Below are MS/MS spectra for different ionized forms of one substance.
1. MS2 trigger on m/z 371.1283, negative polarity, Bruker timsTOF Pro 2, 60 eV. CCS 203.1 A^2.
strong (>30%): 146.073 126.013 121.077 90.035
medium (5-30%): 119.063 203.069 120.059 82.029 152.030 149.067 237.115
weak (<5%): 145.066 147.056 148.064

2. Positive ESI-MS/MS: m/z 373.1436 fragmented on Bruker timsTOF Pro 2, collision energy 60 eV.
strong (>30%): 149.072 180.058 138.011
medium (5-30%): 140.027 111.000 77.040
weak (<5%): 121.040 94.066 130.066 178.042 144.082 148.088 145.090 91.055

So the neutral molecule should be 372.1356 from 371.1283 as [M-H]-, 372.1363 from 373.1436 as [M+H]+.
FORMULA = C19H21ClN4O2
FRAGMENTS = from the [M-H]- precursor, 146.073 C8H8N3-; 126.013 C6H5ClN-; 121.077 C7H9N2-; 90.035 C6H4N-; 82.029 C4H4NO-
SMILES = O=C(NC1CCCN(c2ccccc2Cl)C1=O)c1[nH]nc2c1CCCC2
